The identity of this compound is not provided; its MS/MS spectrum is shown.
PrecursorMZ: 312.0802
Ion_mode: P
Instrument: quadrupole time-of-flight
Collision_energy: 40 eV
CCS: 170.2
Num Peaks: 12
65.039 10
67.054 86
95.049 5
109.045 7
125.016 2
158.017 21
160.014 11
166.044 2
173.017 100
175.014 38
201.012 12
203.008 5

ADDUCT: [M+H]+
NEUTRAL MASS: 311.0724
PRECURSOR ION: C15H16ClFNO3+
FRAGMENTS: 201.012 C9H7ClFO2+, 173.017 C8H7ClFO+, 158.017 C7H6ClFN+, 109.045 C7H6F+, 95.049 C6H7O+, 67.054 C5H7+, 65.039 C5H5+
DIAGNOSTIC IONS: 109.045 = fluorobenzyl
FORMULA: C15H15ClFNO3
RDBE: 8
GROUPS: ester, amide, methoxy, benzene ring, aryl fluoride, aryl chloride
SMILES: COC(=O)C(NC(=O)C1CC=CC1)c1ccc(Cl)c(F)c1
